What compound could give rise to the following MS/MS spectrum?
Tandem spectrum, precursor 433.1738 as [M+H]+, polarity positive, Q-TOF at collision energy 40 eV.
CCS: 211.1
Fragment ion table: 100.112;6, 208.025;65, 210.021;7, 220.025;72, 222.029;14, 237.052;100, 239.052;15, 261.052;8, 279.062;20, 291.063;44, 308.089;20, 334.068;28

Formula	C21H28N4O2S2
Groups	amide; urea; thiophene; thiazole
Smiles	Cc1nc(-c2cc3c(s2)CCN(C(=O)CCNC(=O)NC2CCCCC2)C3)cs1
